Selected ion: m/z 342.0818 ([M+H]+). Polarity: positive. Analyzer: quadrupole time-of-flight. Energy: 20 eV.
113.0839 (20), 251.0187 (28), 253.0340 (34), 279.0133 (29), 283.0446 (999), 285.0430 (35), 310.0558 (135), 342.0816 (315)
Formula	C14H20BrN3O2
Precursor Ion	C14H21BrN3O2+
Name	1-[(5-bromopyridin-2-yl)methyl]-2-(methoxymethyl)-N-methylpyrrolidine-2-carboxamide
Smiles	CNC(=O)C1(COC)CCCN1Cc1ccc(Br)cn1
